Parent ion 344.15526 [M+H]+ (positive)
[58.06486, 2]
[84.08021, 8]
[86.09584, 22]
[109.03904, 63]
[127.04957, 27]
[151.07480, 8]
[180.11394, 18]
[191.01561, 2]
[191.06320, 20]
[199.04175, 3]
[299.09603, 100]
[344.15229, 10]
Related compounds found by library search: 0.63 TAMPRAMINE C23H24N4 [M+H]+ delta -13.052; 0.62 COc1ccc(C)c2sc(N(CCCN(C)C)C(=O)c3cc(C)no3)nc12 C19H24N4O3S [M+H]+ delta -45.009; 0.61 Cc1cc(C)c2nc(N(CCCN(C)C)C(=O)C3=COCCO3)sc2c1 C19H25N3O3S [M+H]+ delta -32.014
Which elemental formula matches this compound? C17H21N5OS
Structure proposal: N(C)(C)CCCN(C(=O)c1ccn(C)n1)c1nc2ccccc2s1
Instrument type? Orbitrap ID-X
CE: NCE 30
